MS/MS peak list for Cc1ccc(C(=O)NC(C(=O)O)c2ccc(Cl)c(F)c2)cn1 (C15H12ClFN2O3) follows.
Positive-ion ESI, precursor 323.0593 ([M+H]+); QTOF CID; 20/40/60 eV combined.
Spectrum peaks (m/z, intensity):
strong (>30%): 277.0542 [C14H11ClFN2O+] 323.0599 [C15H13ClFN2O3+]
medium (5-30%): 92.0499 [C6H6N+] 93.0576 [C6H7N+] 94.0654 [C6H8N+] 122.0604 [C7H8NO+] 137.0713 [C7H9N2O+] 147.0556 [C8H7N2O+]
Ion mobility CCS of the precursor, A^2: 182.1
